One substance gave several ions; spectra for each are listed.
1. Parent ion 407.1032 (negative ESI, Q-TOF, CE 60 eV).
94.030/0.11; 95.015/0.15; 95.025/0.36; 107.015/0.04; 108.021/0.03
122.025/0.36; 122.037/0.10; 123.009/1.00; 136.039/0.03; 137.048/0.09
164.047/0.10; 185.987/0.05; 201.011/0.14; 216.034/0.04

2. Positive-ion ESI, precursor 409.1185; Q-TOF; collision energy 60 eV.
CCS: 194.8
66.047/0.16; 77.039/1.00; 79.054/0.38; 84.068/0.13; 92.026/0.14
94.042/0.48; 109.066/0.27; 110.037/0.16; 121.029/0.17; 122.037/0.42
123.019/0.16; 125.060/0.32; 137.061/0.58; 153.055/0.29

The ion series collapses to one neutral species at 408.1105 from 407.1032 as [M-H]-; 408.1112 from 409.1185 as [M+H]+.
1. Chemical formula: C17H20N4O6S
2. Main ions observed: from the [M+H]+ precursor, 137.061 C8H9O2+; 125.060 C7H9O2+; 122.037 C5H4N3O+; 79.054 C6H7+; 77.039 C6H5+
3. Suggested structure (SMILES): COc1ccc(S(=O)(=O)N2CCN(C(=O)c3ccc(=O)[nH]n3)CC2)cc1OC
